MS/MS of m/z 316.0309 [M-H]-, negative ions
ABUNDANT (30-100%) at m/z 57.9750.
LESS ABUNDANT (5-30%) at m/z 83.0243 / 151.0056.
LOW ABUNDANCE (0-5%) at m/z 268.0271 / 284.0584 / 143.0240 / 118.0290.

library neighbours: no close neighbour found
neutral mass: 317.0390
formula: C15H12ClN3OS
groups: methoxy; benzene ring; aryl chloride
smiles: COc1ccccc1-c1n[nH]c(=S)n1-c1ccc(Cl)cc1
name: 4-(4-chlorophenyl)-5-(2-methoxyphenyl)-4H-1,2,4-triazole-3-thiol
instrument: Orbitrap ID-X
collision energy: 60% (normalized)
